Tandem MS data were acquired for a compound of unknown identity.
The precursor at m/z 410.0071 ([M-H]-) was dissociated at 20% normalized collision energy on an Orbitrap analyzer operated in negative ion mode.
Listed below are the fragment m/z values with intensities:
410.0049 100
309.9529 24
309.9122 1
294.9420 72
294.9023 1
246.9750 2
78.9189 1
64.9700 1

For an [M-H]- ion, the uncharged species has mass 410.0071 + 1.0073 = 411.0144 Da.
The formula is C17H18BrNO4S (+0.9 ppm, RDBE 9).
Candidate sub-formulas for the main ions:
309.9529 C12H9BrNO2S-, loss of C5H8O2
294.9420 C12H8BrO2S-, loss of C5H9NO2
Fragment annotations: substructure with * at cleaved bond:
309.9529 *NS(=O)(=O)c1ccc(-c2ccc(Br)cc2)cc1
294.9420 *S(=O)(=O)c1ccc(-c2ccc(Br)cc2)cc1
Structure: c1cc(Br)ccc1-c1ccc(S(=O)(=O)NC(C(=O)O)C(C)C)cc1 (C17H18BrNO4S).
